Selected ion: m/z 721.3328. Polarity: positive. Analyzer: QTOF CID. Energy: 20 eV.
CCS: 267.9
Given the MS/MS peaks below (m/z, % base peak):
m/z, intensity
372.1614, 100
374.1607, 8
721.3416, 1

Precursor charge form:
[2M+Na]+
Elemental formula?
C19H27NO3S
Write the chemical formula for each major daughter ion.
372.1614 C19H27NNaO3S+
